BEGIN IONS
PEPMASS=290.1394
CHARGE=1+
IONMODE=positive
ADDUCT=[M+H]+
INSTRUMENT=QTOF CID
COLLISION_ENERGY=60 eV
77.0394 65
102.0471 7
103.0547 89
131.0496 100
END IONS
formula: C16H19NO4
groups: ester; alcohol; methoxy; tertiary amine; benzene ring; piperidine; furan
smiles: COC(=O)C1C(O)CCCN1Cc1coc2ccccc12
name: methyl 1-[(1-benzofuran-3-yl)methyl]-3-hydroxypiperidine-2-carboxylate
